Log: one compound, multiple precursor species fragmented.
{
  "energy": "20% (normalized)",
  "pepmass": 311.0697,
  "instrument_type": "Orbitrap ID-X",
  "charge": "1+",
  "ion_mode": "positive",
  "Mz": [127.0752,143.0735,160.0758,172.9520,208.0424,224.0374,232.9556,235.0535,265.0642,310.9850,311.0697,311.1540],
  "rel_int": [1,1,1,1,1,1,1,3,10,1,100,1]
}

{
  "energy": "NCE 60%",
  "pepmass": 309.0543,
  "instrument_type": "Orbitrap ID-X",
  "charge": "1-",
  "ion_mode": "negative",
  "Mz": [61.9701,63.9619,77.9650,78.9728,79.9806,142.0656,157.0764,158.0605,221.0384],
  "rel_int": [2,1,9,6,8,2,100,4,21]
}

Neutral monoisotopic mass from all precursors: 310.0624 from 311.0697 as [M+H]+; 310.0616 from 309.0543 as [M-H]-.
Formula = C13H14N2O5S
Fragments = from the [M+H]+ precursor, 265.0642 C12H13N2O3S+, 235.0535 C11H11N2O2S+
Smiles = c1(C)ccc(S(=O)(=O)NCC(O)C(=O)O)c2cccnc12
